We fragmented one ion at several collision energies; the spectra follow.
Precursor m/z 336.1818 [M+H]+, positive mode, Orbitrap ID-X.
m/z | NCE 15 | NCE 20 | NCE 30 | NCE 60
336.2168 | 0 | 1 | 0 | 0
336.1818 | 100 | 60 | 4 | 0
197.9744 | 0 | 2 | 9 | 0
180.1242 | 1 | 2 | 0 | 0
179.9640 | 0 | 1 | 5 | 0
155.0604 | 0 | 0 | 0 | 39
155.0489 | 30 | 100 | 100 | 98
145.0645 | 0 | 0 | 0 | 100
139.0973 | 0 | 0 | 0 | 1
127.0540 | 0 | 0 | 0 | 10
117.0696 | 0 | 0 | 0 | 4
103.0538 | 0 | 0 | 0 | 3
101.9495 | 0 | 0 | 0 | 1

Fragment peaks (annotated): 155.0489 C11H7O+. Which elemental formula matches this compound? C19H21N5O. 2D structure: Cc1nnc(N2CCN(C(=O)c3cccc4ccccc34)CC2)n1C.
